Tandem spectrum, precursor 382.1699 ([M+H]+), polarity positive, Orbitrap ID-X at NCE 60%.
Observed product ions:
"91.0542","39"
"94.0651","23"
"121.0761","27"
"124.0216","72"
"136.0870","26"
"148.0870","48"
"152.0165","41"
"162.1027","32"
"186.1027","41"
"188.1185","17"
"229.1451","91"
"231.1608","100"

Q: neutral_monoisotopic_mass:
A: 381.1623
Q: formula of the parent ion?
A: C20H24N5OS+
Q: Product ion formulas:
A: 231.1608 C13H19N4+, 229.1451 C13H17N4+, 124.0216 C6H6NS+
Q: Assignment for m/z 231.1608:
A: C13H19N4+
Q: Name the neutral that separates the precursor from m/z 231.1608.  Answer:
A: C7H5NOS
Q: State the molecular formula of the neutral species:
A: C20H23N5OS
Q: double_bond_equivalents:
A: 12
Q: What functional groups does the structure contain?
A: amide, aniline nitrogen, thioether, pyridine, pyrrolidine
Q: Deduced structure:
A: O=C(CSc1ccncc1)N1CC2CN(c3ccc(C4CC4)nn3)CC2C1
